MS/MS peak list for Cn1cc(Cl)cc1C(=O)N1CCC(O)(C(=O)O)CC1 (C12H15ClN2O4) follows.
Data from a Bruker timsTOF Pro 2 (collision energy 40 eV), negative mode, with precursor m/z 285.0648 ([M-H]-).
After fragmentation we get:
69.0349 | 77
99.9962 | 22
114.0108 | 412
157.0176 | 999
223.0648 | 21
239.0590 | 212
285.0646 | 82
CCS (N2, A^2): 167.6
